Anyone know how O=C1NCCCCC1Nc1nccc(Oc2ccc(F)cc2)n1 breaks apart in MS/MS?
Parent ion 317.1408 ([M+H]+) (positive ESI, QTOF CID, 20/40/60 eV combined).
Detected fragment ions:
70.029 : 4 <C3H4NO+>
84.081 : 100 <C5H10N+>
94.040 : 7 <C4H4N3+>
95.028 : 2 <C6H4F+>
137.051 : 6
189.046 : 7 <C10H6FN2O+>
206.073 : 56 <C10H9FN3O+>
272.120 : 5 <C15H15FN3O+>
300.116 : 4 <C16H15FN3O2+>
317.142 : 90 <C16H18FN4O2+>
CCS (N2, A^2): 174.1
